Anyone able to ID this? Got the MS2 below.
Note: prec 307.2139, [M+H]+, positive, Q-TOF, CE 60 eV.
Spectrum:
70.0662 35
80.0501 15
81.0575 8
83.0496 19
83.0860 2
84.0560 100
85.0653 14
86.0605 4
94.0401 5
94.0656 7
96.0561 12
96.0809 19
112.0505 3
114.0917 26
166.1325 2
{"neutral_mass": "306.2056", "formula": "C16H26N4O2", "groups": "amide; secondary amine; pyrazole", "smiles": "O=C(CNCC1CCCO1)Nc1ccnn1C1CCCCC1"}
